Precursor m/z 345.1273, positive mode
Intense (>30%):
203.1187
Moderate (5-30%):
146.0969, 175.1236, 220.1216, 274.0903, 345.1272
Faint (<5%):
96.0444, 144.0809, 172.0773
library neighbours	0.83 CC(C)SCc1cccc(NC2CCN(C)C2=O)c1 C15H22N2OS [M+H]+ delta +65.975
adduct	[M+H]+
formula	C18H20N2O3S
fragments	274.0903 C15H16NO2S+, 203.1187 C12H15N2O+, 175.1236 C11H15N2+, 146.0969 C10H12N+, 96.0444 C5H6NO+
smiles	CN1CCC(Nc2cccc(CS(=O)(=O)c3ccccc3)c2)C1=O
instrument	Bruker timsTOF Pro 2
collision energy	20 eV
ccs	177.5
